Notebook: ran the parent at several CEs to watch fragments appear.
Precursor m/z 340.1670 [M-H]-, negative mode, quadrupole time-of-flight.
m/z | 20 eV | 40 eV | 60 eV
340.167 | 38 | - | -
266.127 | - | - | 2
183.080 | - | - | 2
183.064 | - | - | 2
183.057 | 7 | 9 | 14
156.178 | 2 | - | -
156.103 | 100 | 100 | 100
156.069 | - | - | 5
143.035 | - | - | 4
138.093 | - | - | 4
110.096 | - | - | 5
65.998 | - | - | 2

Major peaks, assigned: 183.057 C11H7N2O-, 156.103 C8H14NO2-. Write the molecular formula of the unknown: C19H23N3O3. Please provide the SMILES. O=C(O)CCC1CCCN(C(=O)Cc2ccc(-n3cccn3)cc2)C1. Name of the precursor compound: 3-(1-{2-[4-(1H-pyrazol-1-yl)phenyl]acetyl}piperidin-3-yl)propanoic acid.
